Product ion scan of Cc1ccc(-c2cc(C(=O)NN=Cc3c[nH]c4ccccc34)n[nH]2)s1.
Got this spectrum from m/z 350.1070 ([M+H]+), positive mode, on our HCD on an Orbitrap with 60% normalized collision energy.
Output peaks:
[209.0382, 100]; [143.0602, 98] C9H7N2+; [116.0493, 58] C8H6N+; [135.0262, 39]; [136.0215, 33]; [91.0540, 15]; [111.0261, 15]; [191.0275, 12] C9H7N2OS+; [134.0599, 11]; [160.0869, 11] C9H10N3+; [142.0525, 10] C9H6N2+; [118.0650, 6] C8H8N+; [134.0183, 5]; [144.0556, 5]; [89.0385, 4]; [163.0325, 3] C8H7N2S+; [98.0182, 2] C5H6S+
